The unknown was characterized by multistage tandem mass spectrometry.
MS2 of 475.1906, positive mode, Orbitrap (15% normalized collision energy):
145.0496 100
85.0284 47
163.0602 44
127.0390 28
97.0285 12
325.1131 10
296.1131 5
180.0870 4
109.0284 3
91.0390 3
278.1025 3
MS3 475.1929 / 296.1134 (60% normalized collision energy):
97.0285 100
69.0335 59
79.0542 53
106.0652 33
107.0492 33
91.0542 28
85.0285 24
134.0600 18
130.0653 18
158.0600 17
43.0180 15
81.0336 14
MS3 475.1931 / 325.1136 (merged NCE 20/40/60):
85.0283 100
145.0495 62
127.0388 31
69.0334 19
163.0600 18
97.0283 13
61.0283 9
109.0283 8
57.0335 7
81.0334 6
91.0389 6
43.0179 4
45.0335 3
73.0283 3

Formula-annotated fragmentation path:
C20H31N2O11+, minus C6H13NO5 gives C14H18NO6+
C20H31N2O11+, minus C8H10N2O gives C12H21O10+
Adduct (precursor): [M+NH4]+. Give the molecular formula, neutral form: C20H27NO11. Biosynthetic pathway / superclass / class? Amino acids and Peptides; Amino acid glycosides. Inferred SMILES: C1(OCC2OC(OC(C#N)c3ccccc3)C(O)C(O)C2O)OC(CO)C(O)C(O)C1O. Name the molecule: amygdalin.
